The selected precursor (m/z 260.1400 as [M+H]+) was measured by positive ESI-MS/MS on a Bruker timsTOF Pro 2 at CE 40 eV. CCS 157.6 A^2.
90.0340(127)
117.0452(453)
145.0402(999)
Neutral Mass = 259.1321
Candidate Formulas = C7H17N9S (-0.2 ppm), C14H17N3O2 (+2.5 ppm), C12H22NO3P (-3.9 ppm), C8H19F2N3O4 (-6.3 ppm), C9H17F4N3O (+7.5 ppm); 12 CHNOPSFCl formulas within 10 ppm
Formula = C14H17N3O2
Fragments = 145.0402 C8H5N2O+; 117.0452 C7H5N2+; 90.0340 C6H4N+
Rdbe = 8
Groups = amide, methoxy, pyridine, imidazole
Name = N-cyclopropyl-N-(2-methoxyethyl)imidazo[1,2-a]pyridine-2-carboxamide
Smiles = C1CC1N(CCOC)C(=O)c1cn2ccccc2n1
